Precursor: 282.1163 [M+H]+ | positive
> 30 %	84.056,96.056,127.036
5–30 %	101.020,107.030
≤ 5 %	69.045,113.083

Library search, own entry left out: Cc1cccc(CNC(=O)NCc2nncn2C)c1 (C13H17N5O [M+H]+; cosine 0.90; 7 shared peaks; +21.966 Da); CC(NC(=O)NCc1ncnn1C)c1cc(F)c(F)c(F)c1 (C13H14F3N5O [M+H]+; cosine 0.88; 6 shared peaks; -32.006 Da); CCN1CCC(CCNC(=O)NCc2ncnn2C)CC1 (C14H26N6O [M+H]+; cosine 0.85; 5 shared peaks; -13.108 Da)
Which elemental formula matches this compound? C12H13F2N5O
Structure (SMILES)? Cn1ncnc1CNC(=O)NCc1cc(F)cc(F)c1
Instrument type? Bruker timsTOF Pro 2
Collision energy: 60 eV
Collision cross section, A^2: 163.9
